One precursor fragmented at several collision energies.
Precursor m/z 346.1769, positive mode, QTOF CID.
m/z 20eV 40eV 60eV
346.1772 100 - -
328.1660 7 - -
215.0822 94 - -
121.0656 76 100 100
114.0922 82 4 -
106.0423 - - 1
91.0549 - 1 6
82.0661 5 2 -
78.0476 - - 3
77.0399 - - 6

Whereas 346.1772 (C18H24N3O4+) is the most intense fragment under gentle conditions, 121.0656 (C8H9O+) prevails under harsh ones.
1. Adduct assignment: [M+H]+
2. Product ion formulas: 215.0822 C12H11N2O2+, 121.0656 C8H9O+, 114.0922 C6H12NO+
3. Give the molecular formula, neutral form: C18H23N3O4
4. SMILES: COc1ccc(Cn2cc(C(=O)N3CC(OC)CC3CO)cn2)cc1
